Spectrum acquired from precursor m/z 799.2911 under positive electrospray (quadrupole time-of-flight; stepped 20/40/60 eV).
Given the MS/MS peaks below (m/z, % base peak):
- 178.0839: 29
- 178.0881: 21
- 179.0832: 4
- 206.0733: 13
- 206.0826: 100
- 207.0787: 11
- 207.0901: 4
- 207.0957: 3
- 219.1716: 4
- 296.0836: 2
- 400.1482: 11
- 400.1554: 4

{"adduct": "[2M+H]+", "formula": "C20H21N3O6", "smiles": "O=C(O)CNC(=O)c1ccc(NC(=O)C2CCCCN2C(=O)c2ccco2)cc1", "name": "2-({4-[1-(furan-2-carbonyl)piperidine-2-amido]phenyl}formamido)acetic acid"}
